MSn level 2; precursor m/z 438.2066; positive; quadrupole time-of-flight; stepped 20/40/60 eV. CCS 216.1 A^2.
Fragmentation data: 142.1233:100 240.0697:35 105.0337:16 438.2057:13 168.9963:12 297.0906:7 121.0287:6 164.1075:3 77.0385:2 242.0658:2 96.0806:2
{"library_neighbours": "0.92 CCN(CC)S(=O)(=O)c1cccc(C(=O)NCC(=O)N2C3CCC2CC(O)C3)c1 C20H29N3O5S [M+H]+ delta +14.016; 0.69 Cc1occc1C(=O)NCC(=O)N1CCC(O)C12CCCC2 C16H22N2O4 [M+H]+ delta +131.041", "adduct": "[M+H]+", "formula": "C21H31N3O5S", "fragments": "240.0697 C11H14NO3S+, 142.1233 C8H16NO+, 105.0337 C7H5O+", "diagnostic_ions": "105.0337 = benzoyl, 77.0385 = phenyl", "groups": "amide, sulfonamide, benzene ring, piperidine", "name": "3-(diethylsulfamoyl)-N-(2-{octahydro-1H-pyrano[4,3-b]pyridin-1-yl}-2-oxoethyl)benzamide", "smiles": "CCN(CC)S(=O)(=O)c1cccc(C(=O)NCC(=O)N2CCCC3COCCC32)c1"}
